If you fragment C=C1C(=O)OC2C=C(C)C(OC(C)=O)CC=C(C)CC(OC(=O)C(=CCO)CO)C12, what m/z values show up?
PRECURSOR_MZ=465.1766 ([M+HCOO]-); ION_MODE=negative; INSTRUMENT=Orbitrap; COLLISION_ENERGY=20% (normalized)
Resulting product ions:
mz=44.9978 rel=100 id=CHO2-
mz=59.0135 rel=13 id=C2H3O2-
mz=83.0135 rel=8 id=C4H3O2-
mz=95.0136 rel=3 id=C5H3O2-
mz=113.0241 rel=18 id=C5H5O3-
mz=131.0346 rel=56 id=C5H7O4-
mz=245.1165 rel=4 id=C15H17O3-
mz=297.1484 rel=4 id=C19H21O3-
mz=389.1594 rel=3 id=C21H25O7-
